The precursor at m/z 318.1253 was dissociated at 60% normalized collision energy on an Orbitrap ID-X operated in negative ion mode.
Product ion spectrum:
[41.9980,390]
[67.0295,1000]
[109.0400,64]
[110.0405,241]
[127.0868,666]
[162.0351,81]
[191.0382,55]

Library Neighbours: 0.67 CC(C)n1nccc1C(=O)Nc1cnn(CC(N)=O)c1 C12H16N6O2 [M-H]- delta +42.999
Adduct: [M-H]-
Neutral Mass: 319.1332
Formula: C16H18FN3O3
Precursor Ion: C16H17FN3O3-
Fragments: 127.0868 C6H11N2O-, 67.0295 C3H3N2-, 41.9980 CNO-
Diagnostic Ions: 41.9980 = cyanate
Smiles: NC(=O)C1CCN(C2CC(=O)N(c3cccc(F)c3)C2=O)CC1
